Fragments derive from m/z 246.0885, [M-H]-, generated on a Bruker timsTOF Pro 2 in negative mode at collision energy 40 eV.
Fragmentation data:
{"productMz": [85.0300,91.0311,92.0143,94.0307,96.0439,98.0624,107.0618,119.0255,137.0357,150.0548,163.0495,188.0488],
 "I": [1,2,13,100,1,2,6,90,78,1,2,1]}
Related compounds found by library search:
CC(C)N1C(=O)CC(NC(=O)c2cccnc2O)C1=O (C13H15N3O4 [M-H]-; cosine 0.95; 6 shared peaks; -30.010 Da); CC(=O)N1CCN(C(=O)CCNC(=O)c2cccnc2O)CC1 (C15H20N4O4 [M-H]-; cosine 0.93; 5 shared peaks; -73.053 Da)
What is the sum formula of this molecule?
C12H13N3O3
PRECURSOR_FORMULA:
C12H12N3O3-
Key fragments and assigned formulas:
137.0357 C6H5N2O2-, 119.0255 C6H3N2O-, 107.0618 C6H7N2-, 94.0307 C5H4NO-, 92.0143 C5H2NO-
Neutral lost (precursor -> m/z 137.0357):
C6H7NO
How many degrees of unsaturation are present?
8
Resolved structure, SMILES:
Cc1noc(C)c1CNC(=O)c1cccnc1O
Compound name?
N-[(3,5-dimethyl-1,2-oxazol-4-yl)methyl]-2-hydroxypyridine-3-carboxamide
